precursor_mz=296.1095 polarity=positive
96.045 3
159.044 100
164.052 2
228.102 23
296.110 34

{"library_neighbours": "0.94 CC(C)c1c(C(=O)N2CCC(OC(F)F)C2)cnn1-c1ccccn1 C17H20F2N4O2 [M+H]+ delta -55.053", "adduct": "[M+H]+", "formula": "C15H15F2NO3", "fragments": "228.102 C14H14NO2+, 159.044 C10H7O2+", "smiles": "Cc1oc2ccccc2c1C(=O)N1CCC(OC(F)F)C1", "instrument": "Bruker timsTOF Pro 2", "collision_energy": "20 eV", "ccs": "163.0"}
